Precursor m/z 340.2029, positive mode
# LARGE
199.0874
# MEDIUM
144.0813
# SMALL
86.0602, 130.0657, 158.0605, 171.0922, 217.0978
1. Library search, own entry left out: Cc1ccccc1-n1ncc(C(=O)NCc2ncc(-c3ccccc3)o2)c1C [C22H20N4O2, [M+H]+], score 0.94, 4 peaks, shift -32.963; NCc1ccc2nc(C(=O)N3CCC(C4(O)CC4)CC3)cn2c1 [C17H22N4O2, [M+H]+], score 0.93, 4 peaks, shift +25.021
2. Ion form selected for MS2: [M+H]+
3. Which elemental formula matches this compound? C20H25N3O2
4. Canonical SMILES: Cc1cccc(-c2nc(C(=O)N3CCOCC3CC3CC3)c(C)[nH]2)c1
5. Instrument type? Bruker timsTOF Pro 2
6. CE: 40 eV
7. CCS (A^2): 188.2
